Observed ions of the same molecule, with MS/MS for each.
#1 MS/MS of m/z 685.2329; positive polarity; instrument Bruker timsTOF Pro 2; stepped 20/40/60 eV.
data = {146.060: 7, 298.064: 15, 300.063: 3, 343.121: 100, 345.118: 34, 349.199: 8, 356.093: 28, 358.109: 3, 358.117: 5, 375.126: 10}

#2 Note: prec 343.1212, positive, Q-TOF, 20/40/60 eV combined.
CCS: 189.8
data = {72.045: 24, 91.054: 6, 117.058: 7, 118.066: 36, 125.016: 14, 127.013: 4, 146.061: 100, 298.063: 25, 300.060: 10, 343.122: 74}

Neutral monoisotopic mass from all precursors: 342.1128 from 685.2329 as [2M+H]+, 342.1139 from 343.1212 as [M+H]+.
Question: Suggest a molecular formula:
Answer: C19H19ClN2O2
Question: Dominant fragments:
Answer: from the [M+H]+ precursor, 298.063 C17H13ClNO2+; 146.061 C9H8NO+; 125.016 C7H6Cl+; 118.066 C8H8N+; 72.045 C3H6NO+
Question: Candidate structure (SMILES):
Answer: CN(C)C(=O)c1ccc2c(c1)CCN2C(=O)Cc1ccc(Cl)cc1
